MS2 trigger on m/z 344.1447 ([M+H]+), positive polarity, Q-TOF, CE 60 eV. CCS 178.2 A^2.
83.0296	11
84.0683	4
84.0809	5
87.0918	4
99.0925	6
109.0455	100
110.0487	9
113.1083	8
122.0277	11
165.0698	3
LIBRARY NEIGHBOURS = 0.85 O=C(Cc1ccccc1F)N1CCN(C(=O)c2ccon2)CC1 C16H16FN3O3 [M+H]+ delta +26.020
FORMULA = C15H22FN3O3S
PRECURSOR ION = C15H23FN3O3S+
FRAGMENTS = 122.0277 C3H8NO2S+, 113.1083 C6H13N2+, 109.0455 C7H6F+, 99.0925 C5H11N2+, 87.0918 C4H11N2+, 84.0809 C5H10N+, 84.0683 C4H8N2+
SMILES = CS(=O)(=O)NCCN1CCN(C(=O)Cc2ccccc2F)CC1
NAME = N-(2-{4-[2-(2-fluorophenyl)acetyl]piperazin-1-yl}ethyl)methanesulfonamide
